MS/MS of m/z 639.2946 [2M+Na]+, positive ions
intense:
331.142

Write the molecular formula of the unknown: C19H20N2O2
Major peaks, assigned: 331.142 C19H20N2NaO2+
Instrument: Bruker timsTOF Pro 2
CE: 20 eV
CCS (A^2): 267.0
